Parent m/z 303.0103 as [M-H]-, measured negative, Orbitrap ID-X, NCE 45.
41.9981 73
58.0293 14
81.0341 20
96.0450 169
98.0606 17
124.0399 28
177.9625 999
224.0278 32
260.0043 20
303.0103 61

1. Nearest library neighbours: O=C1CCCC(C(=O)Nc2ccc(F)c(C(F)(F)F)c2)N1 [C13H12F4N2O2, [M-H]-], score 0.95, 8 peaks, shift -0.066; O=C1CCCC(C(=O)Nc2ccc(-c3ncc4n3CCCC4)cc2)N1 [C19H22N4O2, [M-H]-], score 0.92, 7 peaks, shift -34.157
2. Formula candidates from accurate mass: C9H7F2N4O4P (+0.9 ppm), C13H8F4O2S (-1.8 ppm), C12H11Cl2FN2O2 (-1.9 ppm), C13H6ClFN4O2 (+4.1 ppm); 36 CHNOPSFCl formulas within 5 ppm
3. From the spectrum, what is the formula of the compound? C12H11Cl2FN2O2
4. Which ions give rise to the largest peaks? 177.9625 C6H3Cl2FN-, 96.0450 C5H6NO-, 41.9981 CNO-
5. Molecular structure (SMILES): O=C1CCCC(C(=O)Nc2cc(Cl)c(F)c(Cl)c2)N1
